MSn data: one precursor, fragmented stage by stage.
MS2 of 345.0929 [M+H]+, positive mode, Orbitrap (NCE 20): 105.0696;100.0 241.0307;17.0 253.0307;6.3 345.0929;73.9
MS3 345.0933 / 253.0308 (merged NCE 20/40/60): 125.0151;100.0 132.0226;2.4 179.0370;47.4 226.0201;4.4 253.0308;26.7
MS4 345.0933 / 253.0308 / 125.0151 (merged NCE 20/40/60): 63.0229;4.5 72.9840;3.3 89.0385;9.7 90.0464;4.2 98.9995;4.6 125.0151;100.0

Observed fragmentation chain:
C17H18ClN4S+, minus C7H8 gives C10H10ClN4S+, minus C3H4N4S gives C7H6Cl+
FORMULA	C17H17ClN4S
SMILES	Cc1ccccc1CSc1nnc(Cc2ccc(Cl)cc2)n1N
